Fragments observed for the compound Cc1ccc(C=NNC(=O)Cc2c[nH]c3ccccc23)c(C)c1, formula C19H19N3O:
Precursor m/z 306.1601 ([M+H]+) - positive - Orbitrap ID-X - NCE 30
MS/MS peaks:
ABUNDANT (above 30% of base peak): 149.1073 [C9H13N2+],132.0808 [C9H10N+],130.0651 [C9H8N+]
LESS ABUNDANT (5-30%): 306.1604 [C19H20N3O+],175.0867 [C10H11N2O+],173.0711 [C10H9N2O+],158.0601 [C10H8NO+],145.0760 [C9H9N2+],134.0964 [C9H12N+],117.0572 [C8H7N+]
LOW ABUNDANCE (below 5%): 146.0600 [C9H8NO+],135.0804
